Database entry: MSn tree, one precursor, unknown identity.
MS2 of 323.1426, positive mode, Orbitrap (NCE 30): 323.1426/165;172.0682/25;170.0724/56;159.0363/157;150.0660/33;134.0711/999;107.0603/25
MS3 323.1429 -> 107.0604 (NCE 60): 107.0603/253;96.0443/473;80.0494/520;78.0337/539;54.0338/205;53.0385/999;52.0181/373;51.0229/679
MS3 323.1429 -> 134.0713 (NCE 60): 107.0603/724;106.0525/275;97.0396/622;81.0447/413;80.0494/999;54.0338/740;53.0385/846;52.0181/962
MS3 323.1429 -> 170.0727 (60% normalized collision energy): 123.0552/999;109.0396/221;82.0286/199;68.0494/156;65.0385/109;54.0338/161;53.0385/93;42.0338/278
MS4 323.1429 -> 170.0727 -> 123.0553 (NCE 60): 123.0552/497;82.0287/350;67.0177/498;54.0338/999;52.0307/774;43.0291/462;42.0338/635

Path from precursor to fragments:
C14H17F2N6O+ -(C8H10F2N4O)-> C6H7N2+
C14H17F2N6O+ -(C7H9F2N3O)-> C7H8N3+
C14H17F2N6O+ -(C7H8FN3)-> C7H9FN3O+ -(CH2FN)-> C6H7N2O+
- Precursor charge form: [M+H]+
- What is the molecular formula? C14H16F2N6O
- Canonical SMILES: c1(N2CC(N(C)C(=O)c3cn(C)nc3C(F)F)C2)cnccn1
